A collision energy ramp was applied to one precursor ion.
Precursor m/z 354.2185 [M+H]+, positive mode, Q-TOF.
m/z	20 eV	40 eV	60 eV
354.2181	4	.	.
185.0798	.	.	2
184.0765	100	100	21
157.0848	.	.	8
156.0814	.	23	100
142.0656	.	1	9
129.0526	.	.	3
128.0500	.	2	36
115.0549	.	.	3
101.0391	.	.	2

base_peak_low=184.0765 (C12H10NO+); base_peak_high=156.0814 (C11H10N+)
Question: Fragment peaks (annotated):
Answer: 184.0765 C12H10NO+, 156.0814 C11H10N+, 128.0500 C9H6N+
Question: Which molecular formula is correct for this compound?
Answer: C21H27N3O2
Question: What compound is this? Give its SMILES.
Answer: c1cc(CCC(=O)N2CCCC(C(=O)NC(C)C)C2)nc2ccccc12
